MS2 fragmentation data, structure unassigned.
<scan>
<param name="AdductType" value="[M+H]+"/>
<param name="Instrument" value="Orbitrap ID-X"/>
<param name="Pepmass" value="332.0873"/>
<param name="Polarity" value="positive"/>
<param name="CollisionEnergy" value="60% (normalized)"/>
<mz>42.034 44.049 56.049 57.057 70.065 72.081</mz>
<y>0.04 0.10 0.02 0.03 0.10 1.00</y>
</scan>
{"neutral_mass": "331.0798", "precursor_ion": "C18H19ClNOS+", "fragments": "72.081 C4H10N+, 70.065 C4H8N+, 57.057 C3H7N+, 44.049 C2H6N+, 42.034 C2H4N+", "formula": "C18H18ClNOS", "rdbe": "10", "class": "Organoheterocyclic compounds > Benzothiepins > Dibenzothiepins", "groups": "tertiary amine; benzene ring; aryl chloride", "smiles": "CN(C)CCOC1=Cc2ccccc2Sc2ccc(Cl)cc21", "name": "zotepine"}
